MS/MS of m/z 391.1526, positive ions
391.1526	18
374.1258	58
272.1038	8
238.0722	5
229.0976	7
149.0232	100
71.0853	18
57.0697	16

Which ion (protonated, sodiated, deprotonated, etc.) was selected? [M+H]+. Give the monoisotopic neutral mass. 390.1440. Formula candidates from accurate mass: C16H29ClF2O4S (+2.6 ppm), C19H26Cl2F2N2 (+3.1 ppm), C20H18N6O3 (+3.3 ppm); 69 CHNOPSFCl formulas within 5 ppm. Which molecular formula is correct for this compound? C20H18N6O3. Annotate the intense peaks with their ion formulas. 374.1258 C20H16N5O3+, 238.0722 C12H8N5O+. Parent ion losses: H3N (ammonia) to 374.1258. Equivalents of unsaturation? 15. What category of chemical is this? Organoheterocyclic compounds > Diazines > Pyrimidines and pyrimidine derivatives. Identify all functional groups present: amide; methoxy; benzene ring; pyridine; imidazole; pyrimidine. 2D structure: COc1ccc(-c2cc3nccn3c(Nc3ncccc3C(N)=O)n2)cc1OC. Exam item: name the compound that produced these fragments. BAY 61-3606. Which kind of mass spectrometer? Orbitrap ID-X. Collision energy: NCE 30%.
